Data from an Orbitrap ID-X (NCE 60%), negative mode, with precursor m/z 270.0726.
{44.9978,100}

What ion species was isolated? [M+HCOO]-
Which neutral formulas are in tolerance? C7H13F2N3OS (-1.5 ppm), C9H11N3O4 (-2.5 ppm), C10H12FN3S (+3.6 ppm), C9H17ClFNS (-4.6 ppm)
Give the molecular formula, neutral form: C9H11N3O4
What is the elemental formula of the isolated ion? C10H12N3O6-
Calc. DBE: 6
Present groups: alcohol, pyrimidine
Best-matching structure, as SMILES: N=c1ccn2c(n1)OC1C(O)C(CO)OC12
